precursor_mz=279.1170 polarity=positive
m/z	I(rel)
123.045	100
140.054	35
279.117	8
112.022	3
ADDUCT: [M+H]+
NEUTRAL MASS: 278.1089
CANDIDATE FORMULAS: C14H18N2O2S (+3.0 ppm), C12H23O3PS (-3.0 ppm), C13H23ClO2S (-3.6 ppm), C9H19ClN6S (+6.0 ppm), C7H18F3N4O2P (-8.0 ppm); 28 CHNOPSFCl formulas within 10 ppm
FORMULA: C14H18N2O2S
FRAGMENTS: 140.054 C7H10NS+, 123.045 C7H7O2+, 112.022 C5H6NS+
RDBE: 7
SMILES: CCC(NC(=O)c1c(C)coc1C)c1nc(C)cs1
INSTRUMENT: Bruker timsTOF Pro 2
COLLISION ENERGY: 20/40/60 eV combined
CCS: 162.6
